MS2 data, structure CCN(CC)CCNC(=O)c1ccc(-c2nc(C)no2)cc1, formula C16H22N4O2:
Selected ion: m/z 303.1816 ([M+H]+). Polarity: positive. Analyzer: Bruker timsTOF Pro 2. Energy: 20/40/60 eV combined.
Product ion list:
74.096 6 C4H12N+
75.023 9 C6H3+
90.034 8 C6H4N+
103.018 35 C7H3O+
104.026 16
146.024 7
147.068 17
159.056 22 C9H7N2O+
174.055 9
187.051 52 C10H7N2O2+
230.093 100 C12H12N3O2+
303.182 37 C16H23N4O2+
Collision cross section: 179.3
